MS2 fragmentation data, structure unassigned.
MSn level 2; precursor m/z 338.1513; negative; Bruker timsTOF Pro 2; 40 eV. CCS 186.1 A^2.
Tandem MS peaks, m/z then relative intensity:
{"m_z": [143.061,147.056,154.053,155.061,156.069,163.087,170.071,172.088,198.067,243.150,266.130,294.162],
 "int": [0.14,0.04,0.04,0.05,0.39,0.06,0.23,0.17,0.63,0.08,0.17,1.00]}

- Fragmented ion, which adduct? [M-H]-
- Precursor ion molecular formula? C19H20N3O3-
- Determine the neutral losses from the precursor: CO2 (carbon dioxide) to 294.162
- From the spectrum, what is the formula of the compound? C19H21N3O3
- Detected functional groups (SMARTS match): carboxylic acid, amide, benzene ring, pyrazole
- 2D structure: O=C(CC1=CCCCC1)NCc1cccc(-n2ccc(C(=O)O)n2)c1
- Compound: 1-(3-{[2-(cyclohex-1-en-1-yl)acetamido]methyl}phenyl)-1H-pyrazole-3-carboxylic acid
